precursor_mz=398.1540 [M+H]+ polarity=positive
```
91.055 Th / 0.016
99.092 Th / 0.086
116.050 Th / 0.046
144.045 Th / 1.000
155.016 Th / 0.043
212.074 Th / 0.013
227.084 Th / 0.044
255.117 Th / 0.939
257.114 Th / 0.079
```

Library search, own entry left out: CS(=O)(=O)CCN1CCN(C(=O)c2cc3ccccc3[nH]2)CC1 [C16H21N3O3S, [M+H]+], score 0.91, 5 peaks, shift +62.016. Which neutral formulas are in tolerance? C21H23N3O3S (+1.8 ppm), C16H29FNO5PS (-5.3 ppm), C12H22F2N7O4P (+7.1 ppm), C13H21F6N3O4 (+7.8 ppm); 118 CHNOPSFCl formulas within 10 ppm. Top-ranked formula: C21H23N3O3S. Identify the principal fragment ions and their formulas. 227.084 C10H15N2O2S+; 155.016 C7H7O2S+; 144.045 C9H6NO+; 116.050 C8H6N+; 99.092 C5H11N2+. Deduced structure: N1(C(=O)c2c[nH]c3ccccc23)CCCN(S(=O)(=O)c2ccc(C)cc2)CC1. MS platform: Bruker timsTOF Pro 2. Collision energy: 40 eV. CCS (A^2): 193.0.
